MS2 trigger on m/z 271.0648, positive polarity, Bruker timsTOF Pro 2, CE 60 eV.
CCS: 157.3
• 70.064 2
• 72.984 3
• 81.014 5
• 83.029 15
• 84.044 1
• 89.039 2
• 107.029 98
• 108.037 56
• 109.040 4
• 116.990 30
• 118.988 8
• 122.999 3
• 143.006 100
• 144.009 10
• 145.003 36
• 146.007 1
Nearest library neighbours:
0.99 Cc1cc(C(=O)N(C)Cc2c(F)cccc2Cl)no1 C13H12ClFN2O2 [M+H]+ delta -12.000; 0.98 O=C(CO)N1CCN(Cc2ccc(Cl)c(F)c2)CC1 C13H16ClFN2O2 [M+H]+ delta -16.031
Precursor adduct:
[M+H]+
Formula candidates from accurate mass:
C12H12ClFN2O2 (+1.4 ppm), C9H13ClF2N2O3 (-2.8 ppm), C12H14O5S (+4.9 ppm), C18H7FN2 (-6.7 ppm), C13H15FOS2 (+10.0 ppm); 32 CHNOPSFCl formulas within 10 ppm
Molecular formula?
C12H12ClFN2O2
What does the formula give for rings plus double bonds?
7
SMILES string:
CC1(C)NC(=O)N(Cc2ccc(Cl)c(F)c2)C1=O
